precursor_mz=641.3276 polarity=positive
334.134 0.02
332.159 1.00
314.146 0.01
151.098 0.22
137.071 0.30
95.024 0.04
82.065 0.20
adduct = [2M+Na]+
neutral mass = 309.1689
formula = C15H23N3O4
precursor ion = C30H46N6NaO8+
fragments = 332.159 C15H23N3NaO4+, 137.071 C7H9N2O+, 82.065 C5H8N+
rdbe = 6
smiles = N(CC1(CC(=O)O)CCOCC1)C(=O)c1ccn(C(C)C)n1
instrument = Bruker timsTOF Pro 2
collision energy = 60 eV
ccs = 259.3
